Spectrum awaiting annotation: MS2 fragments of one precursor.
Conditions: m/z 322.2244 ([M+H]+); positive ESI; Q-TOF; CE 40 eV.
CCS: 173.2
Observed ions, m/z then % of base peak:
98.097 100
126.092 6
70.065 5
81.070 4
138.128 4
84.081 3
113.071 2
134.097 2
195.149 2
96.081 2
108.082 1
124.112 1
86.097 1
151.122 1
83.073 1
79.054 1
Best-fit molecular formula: C16H27N5O2
Predicted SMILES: C(=O)(CN(CC)C1CC1)NC1CCCCC1n1cc(CO)nn1
